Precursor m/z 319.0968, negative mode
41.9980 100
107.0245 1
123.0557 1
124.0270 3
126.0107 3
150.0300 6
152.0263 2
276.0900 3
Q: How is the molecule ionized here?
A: [M-H]-
Q: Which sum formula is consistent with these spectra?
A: C15H17ClN4O2
Q: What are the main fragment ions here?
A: 41.9980 CNO-
Q: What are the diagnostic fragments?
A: 41.9980 = cyanate
Q: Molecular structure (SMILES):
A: C1CN(c2ccc(Cl)cc2)CCN1Cc1cc(=O)[nH]c(=O)[nH]1
Q: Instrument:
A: Orbitrap ID-X
Q: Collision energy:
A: NCE 60
